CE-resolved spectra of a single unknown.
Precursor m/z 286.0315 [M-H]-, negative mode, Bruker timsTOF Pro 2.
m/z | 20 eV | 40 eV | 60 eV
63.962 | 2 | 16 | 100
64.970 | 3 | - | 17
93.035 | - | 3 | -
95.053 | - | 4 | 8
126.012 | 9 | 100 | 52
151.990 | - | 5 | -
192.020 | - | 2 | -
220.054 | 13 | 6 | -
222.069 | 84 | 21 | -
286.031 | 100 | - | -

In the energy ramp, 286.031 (C12H13ClNO3S-) starts as the base peak and 63.962 (O2S-) ends as it.
1. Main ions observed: 222.069 C12H13ClNO-, 220.054 C12H11ClNO-, 126.012 C6H5ClN-, 64.970 HO2S-, 63.962 O2S-
2. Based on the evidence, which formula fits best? C12H14ClNO3S
3. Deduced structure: N(C(=O)CC1CCS(=O)(=O)C1)c1cccc(Cl)c1
